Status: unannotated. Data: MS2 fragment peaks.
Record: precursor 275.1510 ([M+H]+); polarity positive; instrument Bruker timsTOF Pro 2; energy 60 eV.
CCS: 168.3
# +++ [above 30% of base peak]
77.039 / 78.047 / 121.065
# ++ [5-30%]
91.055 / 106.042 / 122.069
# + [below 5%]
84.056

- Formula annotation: C14H18N4O2
- SMILES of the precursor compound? CCn1nnc(C)c1C(=O)NCc1ccc(OC)cc1
